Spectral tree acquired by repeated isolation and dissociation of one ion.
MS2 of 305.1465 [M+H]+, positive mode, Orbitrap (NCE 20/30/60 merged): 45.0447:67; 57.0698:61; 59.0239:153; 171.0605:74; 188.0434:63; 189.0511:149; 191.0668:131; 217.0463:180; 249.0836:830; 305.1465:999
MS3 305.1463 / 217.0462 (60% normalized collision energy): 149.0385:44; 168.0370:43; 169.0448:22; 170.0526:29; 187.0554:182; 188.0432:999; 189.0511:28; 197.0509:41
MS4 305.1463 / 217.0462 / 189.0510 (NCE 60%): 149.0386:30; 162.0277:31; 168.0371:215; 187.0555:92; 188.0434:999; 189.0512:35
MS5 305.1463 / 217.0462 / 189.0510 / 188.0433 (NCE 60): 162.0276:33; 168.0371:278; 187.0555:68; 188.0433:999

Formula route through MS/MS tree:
C17H19F2N2O+, minus C4H12N2 gives C13H7F2O+, minus CO gives C12H7F2+, minus H gives C12H6F2+
Q: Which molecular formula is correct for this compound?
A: C17H18F2N2O
Q: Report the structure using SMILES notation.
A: CCCCNNC(=O)c1ccc(-c2cccc(F)c2F)cc1
